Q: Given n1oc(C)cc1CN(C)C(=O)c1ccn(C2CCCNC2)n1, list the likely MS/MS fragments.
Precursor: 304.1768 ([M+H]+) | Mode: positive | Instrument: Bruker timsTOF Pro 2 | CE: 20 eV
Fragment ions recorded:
> 30 %:
84.081 [C5H10N+] 304.177 [C15H22N5O2+]
5–30 %:
127.088 [C6H11N2O+] 178.098 [C9H12N3O+] 221.103 [C10H13N4O2+]
